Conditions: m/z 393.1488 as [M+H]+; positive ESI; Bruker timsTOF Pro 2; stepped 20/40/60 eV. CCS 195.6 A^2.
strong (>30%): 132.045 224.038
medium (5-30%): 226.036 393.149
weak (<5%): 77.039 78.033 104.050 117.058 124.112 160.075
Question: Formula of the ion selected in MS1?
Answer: C19H25N2O5S+
Question: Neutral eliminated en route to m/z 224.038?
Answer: C9H15NO2
Question: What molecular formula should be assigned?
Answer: C19H24N2O5S
Question: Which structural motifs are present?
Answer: carboxylic acid, amide, aniline nitrogen, sulfonamide, benzene ring, pyrrolidine
Question: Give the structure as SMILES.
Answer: O=C(O)C1CC2CCCCC2N1C(=O)c1ccc(N2CCCS2(=O)=O)cc1
Question: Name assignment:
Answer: 1-[4-(1,1-dioxo-1lambda6,2-thiazolidin-2-yl)benzoyl]-octahydro-1H-indole-2-carboxylic acid
